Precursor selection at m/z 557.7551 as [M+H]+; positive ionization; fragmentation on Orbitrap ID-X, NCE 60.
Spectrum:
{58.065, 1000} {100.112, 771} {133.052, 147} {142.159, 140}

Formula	C9H6I3NO3
